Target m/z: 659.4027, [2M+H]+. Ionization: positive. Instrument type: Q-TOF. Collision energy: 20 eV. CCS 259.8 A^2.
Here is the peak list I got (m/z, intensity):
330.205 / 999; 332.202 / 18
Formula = C16H23N7O
Precursor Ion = C32H47N14O2+
Fragments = 330.205 C16H24N7O+
